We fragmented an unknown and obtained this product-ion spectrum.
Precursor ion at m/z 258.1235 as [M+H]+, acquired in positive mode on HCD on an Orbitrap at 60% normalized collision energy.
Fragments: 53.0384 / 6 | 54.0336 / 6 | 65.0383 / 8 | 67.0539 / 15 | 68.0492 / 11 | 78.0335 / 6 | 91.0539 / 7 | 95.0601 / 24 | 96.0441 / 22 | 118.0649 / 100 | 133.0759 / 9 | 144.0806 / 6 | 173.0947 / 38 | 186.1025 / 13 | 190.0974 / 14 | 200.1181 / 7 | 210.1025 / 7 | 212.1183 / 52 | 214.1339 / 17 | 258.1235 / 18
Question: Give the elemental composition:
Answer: C14H15N3O2
Question: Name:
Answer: 3-(3-methylphenyl)-5H,6H,7H,8H-[1,2,4]triazolo[4,3-a]pyridine-6-carboxylic acid
Question: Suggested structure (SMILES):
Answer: Cc1cccc(-c2nnc3n2CC(C(=O)O)CC3)c1
